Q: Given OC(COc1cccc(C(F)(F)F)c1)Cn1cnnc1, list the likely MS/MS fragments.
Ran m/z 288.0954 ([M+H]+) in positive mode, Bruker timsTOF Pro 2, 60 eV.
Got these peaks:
# large (over 30%)
145.0266
# medium (5 to 30%)
70.0404,82.0400,95.0294,125.0205,126.0670,127.0360,133.0457,143.0306
# small (up to 5%)
75.0233,83.0480,91.0545,131.0504,141.0521,153.0522
